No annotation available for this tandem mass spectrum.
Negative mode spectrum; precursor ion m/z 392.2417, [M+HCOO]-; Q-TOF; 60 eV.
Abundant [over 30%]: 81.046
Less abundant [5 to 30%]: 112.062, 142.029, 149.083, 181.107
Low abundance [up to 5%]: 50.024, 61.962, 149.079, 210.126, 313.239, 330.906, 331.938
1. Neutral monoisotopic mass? 347.2434
2. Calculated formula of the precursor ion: C18H30N7O3-
3. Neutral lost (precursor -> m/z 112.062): C15H24N2O3
4. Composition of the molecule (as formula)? C17H29N7O
5. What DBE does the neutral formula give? 7
6. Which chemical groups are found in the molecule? tertiary amine; urea; pyrrolidine
7. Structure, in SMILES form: CC(NC(=O)NC1CCN(CC2CCCC2)C1)c1nnnn1C1CC1
